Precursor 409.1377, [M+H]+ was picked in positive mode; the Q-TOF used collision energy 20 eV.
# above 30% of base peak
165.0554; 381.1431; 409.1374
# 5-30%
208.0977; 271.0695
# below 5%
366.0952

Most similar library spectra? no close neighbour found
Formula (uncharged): C20H19F3N2O4
Name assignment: 4-(3,4-dimethoxybenzoyl)-3-[4-(trifluoromethyl)phenyl]piperazin-2-one
Which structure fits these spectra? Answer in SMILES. COc1ccc(C(=O)N2CCNC(=O)C2c2ccc(C(F)(F)F)cc2)cc1OC
